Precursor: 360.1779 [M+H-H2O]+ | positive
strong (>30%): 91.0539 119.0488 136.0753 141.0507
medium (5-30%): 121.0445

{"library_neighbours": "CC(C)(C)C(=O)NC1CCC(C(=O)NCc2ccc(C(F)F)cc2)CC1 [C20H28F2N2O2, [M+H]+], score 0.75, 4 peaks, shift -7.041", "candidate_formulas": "C14H31ClF2N3O2P (+0.4 ppm), C21H25F2NO3 (+2.5 ppm), C18H30Cl2FN3 (+2.9 ppm), C13H24FN7O5 (-2.9 ppm); 30 CHNOPSFCl formulas within 5 ppm", "formula": "C21H25F2NO3", "fragments": "141.0507 C8H7F2+; 136.0753 C8H10NO+; 91.0539 C7H7+", "diagnostic_ions": "91.0539 = benzyl/tropylium", "groups": "amide; alcohol; benzene ring; aryl fluoride", "smiles": "CC(C)Oc1ccc(C(O)CNC(=O)CC(C)c2ccc(F)cc2F)cc1", "instrument": "Orbitrap ID-X", "collision_energy": "NCE 60"}
